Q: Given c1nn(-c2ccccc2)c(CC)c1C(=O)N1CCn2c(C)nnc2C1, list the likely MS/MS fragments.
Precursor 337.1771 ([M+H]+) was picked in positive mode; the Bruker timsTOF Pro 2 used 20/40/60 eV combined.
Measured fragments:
337.178 | 906 (C18H21N6O+); 199.087 | 1000 (C12H11N2O+); 184.064 | 210; 183.056 | 54 (C11H7N2O+); 165.078 | 39 (C7H9N4O+); 156.069 | 80 (C10H8N2+); 155.061 | 32 (C10H7N2+); 137.083 | 57 (C6H9N4+); 132.081 | 38; 130.065 | 32; 116.050 | 55; 77.038 | 30 (C6H5+)
CCS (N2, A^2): 186.4
